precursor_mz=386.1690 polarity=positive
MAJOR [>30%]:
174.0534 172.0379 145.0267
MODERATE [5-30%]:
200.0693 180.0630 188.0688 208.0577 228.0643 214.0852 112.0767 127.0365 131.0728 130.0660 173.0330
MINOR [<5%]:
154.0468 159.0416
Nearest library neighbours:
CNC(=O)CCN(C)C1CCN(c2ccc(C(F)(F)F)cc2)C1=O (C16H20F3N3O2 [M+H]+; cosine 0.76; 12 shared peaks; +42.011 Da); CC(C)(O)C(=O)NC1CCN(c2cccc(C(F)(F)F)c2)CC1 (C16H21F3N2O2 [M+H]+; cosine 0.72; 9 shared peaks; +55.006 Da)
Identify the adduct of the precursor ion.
[M+H]+
Neutral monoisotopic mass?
385.1613
Formulas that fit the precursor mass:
C11H22F3N9OS (-0.7 ppm), C18H22F3N3O3 (+1.0 ppm), C24H23N3S (+1.2 ppm), C16H27F3NO4P (-3.3 ppm), C20H29ClFNOS (-6.5 ppm); 86 CHNOPSFCl formulas within 10 ppm
What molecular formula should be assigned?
C18H22F3N3O3
Propose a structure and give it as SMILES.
CCNC(=O)CN(CC)C(=O)C1CC(=O)N(c2cccc(C(F)(F)F)c2)C1
Which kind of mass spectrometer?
Bruker timsTOF Pro 2
Which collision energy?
60 eV
Collision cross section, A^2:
188.5
